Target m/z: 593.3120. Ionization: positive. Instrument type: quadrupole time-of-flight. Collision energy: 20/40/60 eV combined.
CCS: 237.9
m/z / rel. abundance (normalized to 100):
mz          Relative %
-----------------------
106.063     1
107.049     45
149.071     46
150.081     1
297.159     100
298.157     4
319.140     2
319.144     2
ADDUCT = [2M+H]+
FORMULA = C18H20N2O2
SMILES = CC(CCc1ccc(O)cc1)Nc1ccc2c(c1)C(=O)NC2
NAME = 6-{[4-(4-hydroxyphenyl)butan-2-yl]amino}-2,3-dihydro-1H-isoindol-1-one
